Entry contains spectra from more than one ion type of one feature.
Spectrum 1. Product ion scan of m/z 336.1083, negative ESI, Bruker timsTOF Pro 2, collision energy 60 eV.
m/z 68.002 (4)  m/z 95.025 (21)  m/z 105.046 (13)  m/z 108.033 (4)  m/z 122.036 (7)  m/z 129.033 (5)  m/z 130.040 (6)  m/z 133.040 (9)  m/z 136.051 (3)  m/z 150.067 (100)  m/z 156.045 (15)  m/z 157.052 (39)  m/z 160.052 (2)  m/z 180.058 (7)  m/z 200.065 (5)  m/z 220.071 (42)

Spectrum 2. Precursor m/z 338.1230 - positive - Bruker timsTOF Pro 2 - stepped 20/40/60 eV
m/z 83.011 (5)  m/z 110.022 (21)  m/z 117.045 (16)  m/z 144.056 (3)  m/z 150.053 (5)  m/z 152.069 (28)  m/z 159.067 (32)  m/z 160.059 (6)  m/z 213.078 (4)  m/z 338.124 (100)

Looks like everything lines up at 337.1156 from 336.1083 as [M-H]-, 337.1157 from 338.1230 as [M+H]+ neutral.
1. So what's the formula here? C15H14F3N5O
2. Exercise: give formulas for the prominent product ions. from the [M+H]+ precursor, 159.067 C8H7N4+, 152.069 C6H9F3N+, 117.045 C7H5N2+, 110.022 C3H3F3N+, 83.011 C2H2F3+
3. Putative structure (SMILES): FC(F)(F)CN1CCC(c2nc(-c3nccc4[nH]ccc34)no2)C1
